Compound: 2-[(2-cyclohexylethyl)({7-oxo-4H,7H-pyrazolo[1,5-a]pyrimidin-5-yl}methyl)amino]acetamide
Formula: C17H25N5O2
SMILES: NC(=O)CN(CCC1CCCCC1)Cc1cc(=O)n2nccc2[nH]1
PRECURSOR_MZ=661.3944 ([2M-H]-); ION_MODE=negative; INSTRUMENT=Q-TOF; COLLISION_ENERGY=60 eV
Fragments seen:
DOMINANT [> 30 %]	330.194
INTERMEDIATE [5–30 %]	148.052,175.063,271.157,285.173
